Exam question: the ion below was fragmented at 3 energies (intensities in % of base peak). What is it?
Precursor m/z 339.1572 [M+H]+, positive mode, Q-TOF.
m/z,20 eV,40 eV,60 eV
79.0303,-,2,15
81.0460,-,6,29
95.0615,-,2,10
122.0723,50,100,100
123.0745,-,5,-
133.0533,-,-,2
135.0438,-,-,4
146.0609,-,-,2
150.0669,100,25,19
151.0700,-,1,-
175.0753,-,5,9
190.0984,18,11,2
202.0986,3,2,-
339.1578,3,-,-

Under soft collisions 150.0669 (C7H8N3O+) leads; under hard collisions 122.0723 (C6H8N3+) leads.
Fragments	190.0984 C10H12N3O+, 150.0669 C7H8N3O+, 122.0723 C6H8N3+, 81.0460 C4H5N2+, 79.0303 C4H3N2+
Formula	C17H18N6O2
Smiles	COc1ccccc1-c1cc(NC(=O)CN(C)c2cnccn2)[nH]n1
Name	N-[3-(2-methoxyphenyl)-1H-pyrazol-5-yl]-2-[methyl(pyrazin-2-yl)amino]acetamide
